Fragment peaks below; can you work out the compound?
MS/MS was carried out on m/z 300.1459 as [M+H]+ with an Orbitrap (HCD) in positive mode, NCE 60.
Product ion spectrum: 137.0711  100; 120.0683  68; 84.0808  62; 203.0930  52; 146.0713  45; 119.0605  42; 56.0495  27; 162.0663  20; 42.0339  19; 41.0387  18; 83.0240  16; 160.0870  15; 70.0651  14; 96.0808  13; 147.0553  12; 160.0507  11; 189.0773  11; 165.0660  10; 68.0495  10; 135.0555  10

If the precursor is [M+H]+, then M = 300.1459 - 1.0073 = 299.1386 Da.
Candidates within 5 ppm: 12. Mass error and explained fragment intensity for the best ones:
C15H17N5O2 +1.3 ppm, 100%
C12H18FN5O3 -2.5 ppm, 87%
C13H22N3O3P -4.2 ppm, 87%
C14H22ClN3O2 -4.8 ppm, 71%
best_formula=C15H17N5O2 ppm_error=+1.3 rdbe=10
Annotated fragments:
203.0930 C10H11N4O+, loss of C5H7NO
162.0663 C8H8N3O+, loss of C7H10N2O
146.0713 C8H8N3+, loss of C7H10N2O2
137.0711 C7H9N2O+, loss of C8H9N3O
120.0683 C7H8N2+, loss of C8H10N3O2
119.0605 C7H7N2+, loss of C8H11N3O2
84.0808 C5H10N+, loss of C10H8N4O2
56.0495 C3H6N+, loss of C12H12N4O2
42.0339 C2H4N+, loss of C13H14N4O2
With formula C15H17N5O2, the structure that explains the spectrum is Cc1noc(-c2ccc(N3CCN(C4CC4)C(=O)C3)nc2)n1.
